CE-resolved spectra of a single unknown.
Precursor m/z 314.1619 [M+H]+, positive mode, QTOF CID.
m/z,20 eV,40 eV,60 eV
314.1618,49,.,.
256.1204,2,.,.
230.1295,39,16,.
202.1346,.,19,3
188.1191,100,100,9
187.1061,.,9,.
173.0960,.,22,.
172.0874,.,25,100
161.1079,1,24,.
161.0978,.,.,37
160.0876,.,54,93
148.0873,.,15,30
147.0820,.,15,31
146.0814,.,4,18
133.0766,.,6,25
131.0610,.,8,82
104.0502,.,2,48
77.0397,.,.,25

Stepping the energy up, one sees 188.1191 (C11H14N3+) lose its lead to 172.0874 (C10H10N3+).
{"fragments": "230.1295 C13H16N3O+, 202.1346 C12H16N3+, 188.1191 C11H14N3+, 172.0874 C10H10N3+, 161.1079 C10H13N2+, 160.0876 C9H10N3+, 148.0873 C8H10N3+, 133.0766 C8H9N2+", "formula": "C16H19N5O2", "smiles": "Cc1cc(C)c(C#N)c(N2CC(C)OC(c3nnc(C)o3)C2)n1"}
